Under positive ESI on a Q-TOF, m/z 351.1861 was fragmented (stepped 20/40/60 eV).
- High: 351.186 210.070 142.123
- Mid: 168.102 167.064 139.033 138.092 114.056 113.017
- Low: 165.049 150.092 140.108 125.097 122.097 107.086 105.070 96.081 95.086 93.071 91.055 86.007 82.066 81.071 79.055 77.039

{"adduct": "[M+H]+", "neutral_mass": "350.1776", "formula": "C17H26N4O2S", "smiles": "O=C(NC1CCN(c2nccs2)CC1)N1CCC2(CCCOC2)C1"}
